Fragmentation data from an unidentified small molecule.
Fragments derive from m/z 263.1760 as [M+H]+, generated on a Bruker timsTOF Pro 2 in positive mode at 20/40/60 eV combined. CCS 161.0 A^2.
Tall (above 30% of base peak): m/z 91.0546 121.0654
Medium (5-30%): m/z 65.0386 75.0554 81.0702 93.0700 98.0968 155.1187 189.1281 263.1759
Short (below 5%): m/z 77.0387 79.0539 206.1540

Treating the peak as [M+H]+ leaves a neutral of 263.1760 - 1.0073 = 262.1687 Da.
Only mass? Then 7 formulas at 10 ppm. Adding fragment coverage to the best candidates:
C12H23FN2O3 -2.1 ppm, 18%
C15H22N2O2 +2.3 ppm, 100%
C10H23ClN6 +5.5 ppm, 47%
C8H19FN8O +8.2 ppm, 25%
Peak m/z 155.1187 is consistent with C8H15N2O+, a subformula of C15H22N2O2 but not of C10H23ClN6.
Fragment-based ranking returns C15H22N2O2; error = +2.3 ppm, RDBE = 6.
MS2 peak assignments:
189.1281 C13H17O+, loss of C2H6N2O
155.1187 C8H15N2O+, loss of C7H8O
121.0654 C8H9O+, loss of C7H14N2O
98.0968 C6H12N+, loss of C9H11NO2
93.0700 C7H9+, loss of C8H14N2O2
91.0546 C7H7+, loss of C8H16N2O2
81.0702 C6H9+, loss of C9H14N2O2
75.0554 C2H7N2O+, loss of C13H16O
65.0386 C5H5+, loss of C10H18N2O2
Fragment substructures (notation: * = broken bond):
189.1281 *CC1(c2ccccc2OC)CCCC1
155.1187 *C1(CNC(=O)CN)CCCC1
98.0968 *NCC1(*)CCCC1
81.0702 *CC1(*)CCCC1
Confirmed: COc1ccccc1C1(CNC(=O)CN)CCCC1 (C15H22N2O2).
